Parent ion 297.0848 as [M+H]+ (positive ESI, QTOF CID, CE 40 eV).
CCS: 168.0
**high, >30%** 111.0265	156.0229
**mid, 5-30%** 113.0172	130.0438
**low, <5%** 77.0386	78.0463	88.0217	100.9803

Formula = C12H16N4OS2
Smiles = CCc1nnc(NC(=O)N(C)Cc2ccc(C)s2)s1
Name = 3-(5-ethyl-1,3,4-thiadiazol-2-yl)-1-methyl-1-[(5-methylthiophen-2-yl)methyl]urea
